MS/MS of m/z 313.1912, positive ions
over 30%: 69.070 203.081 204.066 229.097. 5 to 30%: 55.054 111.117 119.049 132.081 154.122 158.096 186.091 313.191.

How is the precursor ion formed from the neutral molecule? [M+H]+. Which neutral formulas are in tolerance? C19H24N2O2 (+0.5 ppm), C9H22F2N8O2 (+1.7 ppm), C16H28ClF3 (+2.4 ppm), C13H30Cl2N4 (-2.7 ppm), C16H25FN2O3 (-3.2 ppm); 13 CHNOPSFCl formulas within 5 ppm. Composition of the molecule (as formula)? C19H24N2O2. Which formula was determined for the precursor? C19H25N2O2+. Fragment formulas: 229.097 C13H13N2O2+; 203.081 C11H11N2O2+; 154.122 C9H16NO+; 132.081 C9H10N+; 119.049 C8H7O+; 111.117 C8H15+; 69.070 C5H9+; 55.054 C4H7+. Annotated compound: 2,4,6-trimethyl-1-{[5-(4-methylphenyl)-3-isoxazolyl]carbonyl}piperidine. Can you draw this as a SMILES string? Cc1ccc(-c2cc(C(=O)N3C(C)CC(C)CC3C)no2)cc1. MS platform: Orbitrap ID-X. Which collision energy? 30% (normalized).
